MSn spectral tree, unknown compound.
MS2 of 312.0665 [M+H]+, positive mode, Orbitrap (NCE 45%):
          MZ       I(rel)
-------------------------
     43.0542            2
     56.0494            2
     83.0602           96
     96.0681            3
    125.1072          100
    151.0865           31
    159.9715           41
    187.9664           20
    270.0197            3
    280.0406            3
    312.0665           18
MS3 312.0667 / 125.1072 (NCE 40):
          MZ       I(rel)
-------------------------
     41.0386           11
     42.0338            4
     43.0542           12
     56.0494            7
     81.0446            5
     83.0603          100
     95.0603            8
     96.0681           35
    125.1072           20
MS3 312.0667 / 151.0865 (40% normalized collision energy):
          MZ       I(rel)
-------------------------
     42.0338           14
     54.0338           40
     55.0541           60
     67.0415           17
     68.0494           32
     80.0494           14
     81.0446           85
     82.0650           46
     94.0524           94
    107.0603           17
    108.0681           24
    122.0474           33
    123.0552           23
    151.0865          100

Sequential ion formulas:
C14H16Cl2N3O+, minus C7H3Cl2NO gives C7H13N2+
C14H16Cl2N3O+, minus C6H5Cl2N gives C8H11N2O+
What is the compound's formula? C14H15Cl2N3O. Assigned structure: CCCc1cc(C(=O)Nc2cccc(Cl)c2Cl)n(C)n1.
